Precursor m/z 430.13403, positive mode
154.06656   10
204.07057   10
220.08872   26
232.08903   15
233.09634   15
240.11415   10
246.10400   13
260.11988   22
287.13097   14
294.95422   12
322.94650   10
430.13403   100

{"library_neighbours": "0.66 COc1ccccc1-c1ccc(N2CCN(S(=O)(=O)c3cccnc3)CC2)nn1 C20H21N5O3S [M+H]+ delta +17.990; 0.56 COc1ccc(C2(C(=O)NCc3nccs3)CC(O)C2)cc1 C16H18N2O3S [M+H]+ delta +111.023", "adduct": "[M+H]+", "neutral_mass": "429.1271", "candidate_formulas": "C17H24ClF4N3OS (+0.7 ppm), C20H20FN5O3S (-0.8 ppm), C22H21ClF5N (-3.5 ppm), C12H27ClF3N5O2S2 (+4.8 ppm); 101 CHNOPSFCl formulas within 5 ppm", "formula": "C20H20FN5O3S", "smiles": "COc1ccc(-c2ncnc(N3CCN(S(=O)(=O)c4cccnc4)CC3)c2F)cc1", "instrument": "Orbitrap ID-X", "collision_energy": "merged NCE 20/45/60"}
